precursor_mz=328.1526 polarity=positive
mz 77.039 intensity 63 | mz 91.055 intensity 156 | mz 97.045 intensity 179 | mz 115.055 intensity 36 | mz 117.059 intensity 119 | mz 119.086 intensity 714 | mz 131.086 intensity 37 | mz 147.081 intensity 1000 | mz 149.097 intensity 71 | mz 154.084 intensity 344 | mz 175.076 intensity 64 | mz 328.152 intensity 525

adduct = [M+H]+
neutral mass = 327.1446
candidate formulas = C13H30NO2PS2 (-0.7 ppm), C17H20F3NO2 (+2.2 ppm), C10H17F4N7O (+6.9 ppm); 43 CHNOPSFCl formulas within 10 ppm
formula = C17H20F3NO2
smiles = Cc1cc2c(cc1C)OC(C(=O)NCC1(C(F)(F)F)CCC1)C2
instrument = Bruker timsTOF Pro 2
collision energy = stepped 20/40/60 eV
ccs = 175.2
